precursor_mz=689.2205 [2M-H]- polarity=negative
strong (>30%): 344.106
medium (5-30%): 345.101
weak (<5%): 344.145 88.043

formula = C19H20ClNO3
fragments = 344.106 C19H19ClNO3-
groups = carboxylic acid; amide; benzene ring; aryl chloride
name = (2R)-2-{2-[(4-chlorophenyl)methyl]-3-phenylpropanamido}propanoic acid
smiles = c1(Cl)ccc(CC(Cc2ccccc2)C(=O)NC(C)C(=O)O)cc1
instrument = Bruker timsTOF Pro 2
collision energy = 40 eV
ccs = 255.8
